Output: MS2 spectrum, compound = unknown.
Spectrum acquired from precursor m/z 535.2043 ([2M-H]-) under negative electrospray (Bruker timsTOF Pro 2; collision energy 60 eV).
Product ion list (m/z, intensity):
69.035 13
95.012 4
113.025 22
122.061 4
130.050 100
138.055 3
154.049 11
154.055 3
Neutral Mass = 268.1059
Formula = C12H16N2O5
Rdbe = 6
Smiles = Cc1noc(C)c1CC(=O)N1CCOCC1C(=O)O
Name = 4-[2-(3,5-dimethyl-1,2-oxazol-4-yl)acetyl]morpholine-3-carboxylic acid
